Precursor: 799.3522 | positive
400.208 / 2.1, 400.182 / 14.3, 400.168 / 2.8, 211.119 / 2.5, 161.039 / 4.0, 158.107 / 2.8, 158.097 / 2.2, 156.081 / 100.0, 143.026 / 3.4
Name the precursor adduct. [2M+H]+
MolecularFormula: C20H25N5O2S
What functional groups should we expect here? tertiary amine, sulfonamide, benzene ring, pyridine, piperazine, imidazole
Propose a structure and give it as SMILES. Cc1ccc2cc(CN3CCN(S(=O)(=O)c4cn(C)c(C)n4)CC3)ccc2n1
Instrument: Bruker timsTOF Pro 2
Collision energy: 60 eV
Collision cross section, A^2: 275.5
